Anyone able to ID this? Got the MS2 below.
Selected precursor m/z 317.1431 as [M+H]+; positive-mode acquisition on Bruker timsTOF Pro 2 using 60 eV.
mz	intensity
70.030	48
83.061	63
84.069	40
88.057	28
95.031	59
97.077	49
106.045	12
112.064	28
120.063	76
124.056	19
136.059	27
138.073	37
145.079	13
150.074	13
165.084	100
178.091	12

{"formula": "C13H18F2N4O3", "smiles": "O=C(c1nc(C2CC2)no1)N1CCN(CC(F)(F)CO)CC1"}
